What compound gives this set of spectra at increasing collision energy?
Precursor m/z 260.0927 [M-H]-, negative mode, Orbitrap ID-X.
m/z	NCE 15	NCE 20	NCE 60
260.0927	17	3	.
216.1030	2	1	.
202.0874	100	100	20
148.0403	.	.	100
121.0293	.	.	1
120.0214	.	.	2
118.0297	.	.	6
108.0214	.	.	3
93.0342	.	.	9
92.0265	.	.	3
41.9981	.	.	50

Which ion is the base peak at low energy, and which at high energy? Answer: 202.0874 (C12H12NO2-) and 148.0403 (C8H6NO2-), respectively.
Determine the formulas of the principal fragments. 202.0874 C12H12NO2-, 148.0403 C8H6NO2-, 41.9981 CNO-. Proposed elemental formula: C14H15NO4. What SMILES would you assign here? O=C(O)COc1ccc(C(=O)N2CC=CCC2)cc1.
